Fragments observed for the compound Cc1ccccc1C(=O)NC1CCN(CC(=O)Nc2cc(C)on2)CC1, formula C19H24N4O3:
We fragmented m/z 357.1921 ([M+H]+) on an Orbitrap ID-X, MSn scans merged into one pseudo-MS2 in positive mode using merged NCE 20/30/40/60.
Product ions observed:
strong (>30%): 65.0385 91.0541 119.0490 357.1914
medium (5-30%): 84.0806 96.0806 109.0646 188.1069 222.1237 231.1492
weak (<5%): 51.0229 63.0229 107.0490 111.0551 202.1225
